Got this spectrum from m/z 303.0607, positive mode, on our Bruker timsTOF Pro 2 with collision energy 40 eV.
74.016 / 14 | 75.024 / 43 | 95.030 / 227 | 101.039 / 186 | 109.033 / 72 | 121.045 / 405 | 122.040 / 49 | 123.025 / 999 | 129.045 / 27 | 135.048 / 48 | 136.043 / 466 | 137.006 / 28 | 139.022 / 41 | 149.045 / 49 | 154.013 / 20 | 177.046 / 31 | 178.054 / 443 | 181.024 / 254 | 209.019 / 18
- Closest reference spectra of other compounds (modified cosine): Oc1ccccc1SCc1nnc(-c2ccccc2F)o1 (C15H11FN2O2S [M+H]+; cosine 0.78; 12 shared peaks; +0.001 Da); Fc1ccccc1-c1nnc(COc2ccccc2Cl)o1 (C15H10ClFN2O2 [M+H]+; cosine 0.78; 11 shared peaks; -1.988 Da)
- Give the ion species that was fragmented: [M+H]+
- What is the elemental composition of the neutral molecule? C15H11FN2O2S
- Which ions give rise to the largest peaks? 181.024 C8H6FN2S+, 178.054 C9H7FN2O+, 95.030 C6H4F+
- Which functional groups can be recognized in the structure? phenol, thioether, benzene ring, aryl fluoride
- Can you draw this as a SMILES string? Oc1ccccc1SCc1nnc(-c2cccc(F)c2)o1
- What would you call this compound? 2-({[5-(3-fluorophenyl)-1,3,4-oxadiazol-2-yl]methyl}sulfanyl)phenol
